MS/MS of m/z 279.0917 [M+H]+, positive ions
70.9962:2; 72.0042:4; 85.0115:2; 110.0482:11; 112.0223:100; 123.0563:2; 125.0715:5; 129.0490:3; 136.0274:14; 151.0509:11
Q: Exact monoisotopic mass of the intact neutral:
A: 278.0837
Q: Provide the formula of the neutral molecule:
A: C12H14N4O2S
Q: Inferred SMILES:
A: COc1ncccc1NC(=O)NCc1nc(C)cs1
Q: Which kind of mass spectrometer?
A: Bruker timsTOF Pro 2
Q: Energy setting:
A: 40 eV
Q: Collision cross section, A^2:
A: 163.9
